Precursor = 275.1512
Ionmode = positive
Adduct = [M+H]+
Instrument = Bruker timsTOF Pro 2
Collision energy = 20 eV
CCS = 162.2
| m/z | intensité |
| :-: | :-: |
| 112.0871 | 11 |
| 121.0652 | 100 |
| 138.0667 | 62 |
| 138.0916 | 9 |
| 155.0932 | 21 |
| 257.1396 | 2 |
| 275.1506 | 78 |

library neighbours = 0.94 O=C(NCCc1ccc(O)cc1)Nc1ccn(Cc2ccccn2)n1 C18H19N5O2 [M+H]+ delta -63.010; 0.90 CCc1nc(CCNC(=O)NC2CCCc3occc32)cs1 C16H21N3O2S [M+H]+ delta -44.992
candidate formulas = C6H20ClFN8O (+2.4 ppm), C12H23N2O3P (-2.6 ppm), C14H18N4O2 (+3.5 ppm), C8H20F2N4O4 (-4.9 ppm), C13H22O6 (+8.3 ppm); 14 CHNOPSFCl formulas within 10 ppm
formula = C14H18N4O2
smiles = Cc1cc(NC(=O)NCCc2ccc(O)cc2)nn1C
